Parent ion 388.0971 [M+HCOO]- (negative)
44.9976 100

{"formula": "C17H17N3O3S", "class": "Pyridines and derivatives / Pyridinesulfonamides", "groups": "nitrile; sulfonamide; benzene ring; pyridine; pyrrolidine", "smiles": "c1c(C#N)cccc1Cn1cc(S(=O)(=O)N2CCCC2)ccc1=O", "name": "3-{[2-OXO-5-(PYRROLIDINE-1-SULFONYL)-1,2-DIHYDROPYRIDIN-1-YL]METHYL}BENZONITRILE", "instrument": "Orbitrap ID-X", "collision_energy": "NCE 60"}
